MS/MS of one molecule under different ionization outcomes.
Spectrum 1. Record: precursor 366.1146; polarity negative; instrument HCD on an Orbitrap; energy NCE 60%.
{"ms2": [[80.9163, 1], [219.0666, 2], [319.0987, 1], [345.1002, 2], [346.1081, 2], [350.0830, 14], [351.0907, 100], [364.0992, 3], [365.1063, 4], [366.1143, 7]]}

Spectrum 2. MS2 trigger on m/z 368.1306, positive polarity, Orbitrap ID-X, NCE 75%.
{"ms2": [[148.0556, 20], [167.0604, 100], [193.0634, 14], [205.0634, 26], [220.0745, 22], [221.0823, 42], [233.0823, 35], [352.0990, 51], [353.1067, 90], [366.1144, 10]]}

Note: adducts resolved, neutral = 367.1219 from 366.1146 as [M-H]-; 367.1233 from 368.1306 as [M+H]+.
What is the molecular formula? C22H14FN5
Assign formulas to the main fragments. from the [M-H]- precursor, 351.0907 C21H10FN5-; 350.0830 C21H9FN5-
Structure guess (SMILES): c12cc(F)ccc1[nH]c(C)c2-c1nc2c3cccnc3c3ncccc3c2[nH]1
